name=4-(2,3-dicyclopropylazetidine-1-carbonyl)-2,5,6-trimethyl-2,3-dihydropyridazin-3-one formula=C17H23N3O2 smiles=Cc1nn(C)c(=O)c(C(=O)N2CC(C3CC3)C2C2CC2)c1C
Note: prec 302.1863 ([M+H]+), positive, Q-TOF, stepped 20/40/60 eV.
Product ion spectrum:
m/z 165.067 intensity 100.0
m/z 194.094 intensity 56.4
m/z 136.040 intensity 21.4
m/z 108.045 intensity 6.7
m/z 137.072 intensity 5.9
m/z 93.070 intensity 5.2
m/z 77.039 intensity 4.7
m/z 79.054 intensity 4.5
m/z 302.188 intensity 3.4
m/z 80.051 intensity 3.4
